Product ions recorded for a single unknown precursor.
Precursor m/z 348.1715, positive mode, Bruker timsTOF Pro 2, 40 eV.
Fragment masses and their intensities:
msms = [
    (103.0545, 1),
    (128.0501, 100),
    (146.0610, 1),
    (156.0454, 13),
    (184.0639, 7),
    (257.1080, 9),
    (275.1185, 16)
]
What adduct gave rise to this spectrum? [M+H]+. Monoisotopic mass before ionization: 347.1634. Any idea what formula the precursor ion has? C21H22N3O2+. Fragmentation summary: 275.1185 C18H15N2O+; 156.0454 C10H6NO+; 128.0501 C9H6N+. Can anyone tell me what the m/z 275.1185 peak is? C18H15N2O+. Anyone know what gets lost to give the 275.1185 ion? C3H7NO. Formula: C21H21N3O2. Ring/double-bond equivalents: 13. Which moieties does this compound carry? amide; benzene ring; pyridine. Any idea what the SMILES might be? CN(C)C(=O)C(Cc1ccccc1)NC(=O)c1nccc2ccccc12. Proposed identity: 2-[(isoquinolin-1-yl)formamido]-N,N-dimethyl-3-phenylpropanamide.
